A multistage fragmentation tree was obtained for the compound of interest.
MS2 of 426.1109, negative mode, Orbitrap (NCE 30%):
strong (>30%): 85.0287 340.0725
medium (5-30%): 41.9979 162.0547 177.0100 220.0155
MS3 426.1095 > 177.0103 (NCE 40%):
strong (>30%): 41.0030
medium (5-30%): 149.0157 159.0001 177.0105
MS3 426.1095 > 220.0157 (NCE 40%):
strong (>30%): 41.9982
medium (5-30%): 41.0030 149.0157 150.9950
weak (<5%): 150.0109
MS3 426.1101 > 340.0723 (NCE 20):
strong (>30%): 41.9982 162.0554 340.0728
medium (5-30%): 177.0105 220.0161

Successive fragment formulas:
C23H21ClNO5- -(C13H15NO4)-> C10H6ClO-
C23H21ClNO5- -(C12H14O3)-> C11H7ClNO2-
C23H21ClNO5- -(C4H6O2)-> C19H15ClNO3-
What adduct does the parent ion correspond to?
[M-H]-
Give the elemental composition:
C23H22ClNO5
Name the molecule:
2-[4-(2-{[5-(4-chlorophenyl)-2-furoyl]amino}ethyl)phenoxy]-2-methylpropanoic acid
SMILES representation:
CC(C)(Oc1ccc(CCNC(=O)c2ccc(-c3ccc(Cl)cc3)o2)cc1)C(=O)O
